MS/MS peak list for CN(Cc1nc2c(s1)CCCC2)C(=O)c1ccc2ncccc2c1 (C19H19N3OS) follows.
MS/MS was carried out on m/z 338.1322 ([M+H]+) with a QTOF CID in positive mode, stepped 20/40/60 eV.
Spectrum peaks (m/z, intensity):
> 30 %: 152.0533, 338.1328 | 5–30 %: 128.0496, 129.0575, 130.0651, 156.0449, 187.0874 | ≤ 5 %: 101.0390, 111.0268, 158.0605, 181.0797, 185.0705
